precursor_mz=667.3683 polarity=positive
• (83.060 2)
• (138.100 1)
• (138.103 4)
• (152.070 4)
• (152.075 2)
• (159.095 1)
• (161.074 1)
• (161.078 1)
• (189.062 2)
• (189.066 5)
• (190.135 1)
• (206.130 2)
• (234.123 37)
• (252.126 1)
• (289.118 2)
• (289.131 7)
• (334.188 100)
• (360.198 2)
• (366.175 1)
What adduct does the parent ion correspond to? [2M+H]+. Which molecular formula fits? C16H23N5O3. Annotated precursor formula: C32H47N10O6+. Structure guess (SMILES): c1cnc(C2C(C(=O)N3CCNC(=O)C3)CCC(=O)N2CC)n1C. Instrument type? Bruker timsTOF Pro 2. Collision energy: 20/40/60 eV combined. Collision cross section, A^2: 242.6.
